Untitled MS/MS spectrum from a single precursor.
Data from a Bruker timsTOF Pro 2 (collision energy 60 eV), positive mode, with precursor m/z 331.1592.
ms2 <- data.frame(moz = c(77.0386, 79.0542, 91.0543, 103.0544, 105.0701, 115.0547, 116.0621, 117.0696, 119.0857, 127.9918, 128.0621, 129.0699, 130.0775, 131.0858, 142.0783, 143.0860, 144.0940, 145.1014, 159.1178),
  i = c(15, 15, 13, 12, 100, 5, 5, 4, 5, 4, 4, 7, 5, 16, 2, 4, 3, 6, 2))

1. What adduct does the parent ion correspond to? [M+H]+
2. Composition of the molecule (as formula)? C17H22N4OS
3. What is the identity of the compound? 4-[2-(4-methylphenyl)ethyl]-N-(1,3,4-thiadiazol-2-yl)piperidine-1-carboxamide
4. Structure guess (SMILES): Cc1ccc(CCC2CCN(C(=O)Nc3nncs3)CC2)cc1
